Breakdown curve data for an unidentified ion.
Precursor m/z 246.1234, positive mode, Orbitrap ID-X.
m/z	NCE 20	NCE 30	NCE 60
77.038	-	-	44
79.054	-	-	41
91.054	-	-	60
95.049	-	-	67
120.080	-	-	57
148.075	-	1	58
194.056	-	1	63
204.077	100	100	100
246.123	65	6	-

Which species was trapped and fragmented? [M+H]+. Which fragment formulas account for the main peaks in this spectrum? 204.077 C10H10N3O2+. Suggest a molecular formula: C13H15N3O2. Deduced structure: CC(C)n1ncc2c(C(=O)O)cc(C3CC3)nc21.
